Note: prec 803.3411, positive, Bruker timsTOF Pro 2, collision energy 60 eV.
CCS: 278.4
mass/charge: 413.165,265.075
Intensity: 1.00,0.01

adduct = [2M+Na]+
formula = C21H24F2N2O3
smiles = COCC(C)(NC(=O)CC(NC(C)=O)c1c(F)cccc1F)c1ccccc1
name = 3-(2,6-difluorophenyl)-3-acetamido-N-(1-methoxy-2-phenylpropan-2-yl)propanamide
